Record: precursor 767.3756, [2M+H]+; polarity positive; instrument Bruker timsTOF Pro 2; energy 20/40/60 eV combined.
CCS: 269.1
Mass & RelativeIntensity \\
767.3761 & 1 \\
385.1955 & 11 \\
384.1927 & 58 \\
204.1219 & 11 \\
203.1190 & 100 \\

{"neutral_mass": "383.1845", "precursor_ion": "C42H51N6O8+", "fragments": "384.1927 C21H26N3O4+, 203.1190 C12H15N2O+", "formula": "C21H25N3O4", "rdbe": "11", "groups": "amide; lactam; methoxy; aniline nitrogen; benzene ring", "smiles": "COc1ccc(OC)c(NC(=O)C(C)Nc2cccc(N3CCCC3=O)c2)c1"}
